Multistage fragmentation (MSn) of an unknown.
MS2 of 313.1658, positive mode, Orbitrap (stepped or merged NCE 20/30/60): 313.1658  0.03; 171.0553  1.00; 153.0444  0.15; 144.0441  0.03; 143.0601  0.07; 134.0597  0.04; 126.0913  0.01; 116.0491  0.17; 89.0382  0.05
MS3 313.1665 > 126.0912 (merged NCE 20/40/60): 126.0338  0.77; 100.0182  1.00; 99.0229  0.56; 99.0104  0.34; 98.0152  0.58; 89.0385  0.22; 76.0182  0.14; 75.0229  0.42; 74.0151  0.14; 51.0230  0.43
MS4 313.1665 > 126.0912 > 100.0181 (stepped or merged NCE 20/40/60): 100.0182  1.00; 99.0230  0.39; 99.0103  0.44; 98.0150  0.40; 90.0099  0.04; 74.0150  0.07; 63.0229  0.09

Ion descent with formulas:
C17H21N4O2+ -(C10H9N3O)-> C7H12NO+ -(H10O)-> C7H2N+
1. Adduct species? [M+H]+
2. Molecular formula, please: C17H20N4O2
3. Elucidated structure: CC(=O)N1CCC(NC(=O)c2ccccc2-c2cn[nH]c2)CC1
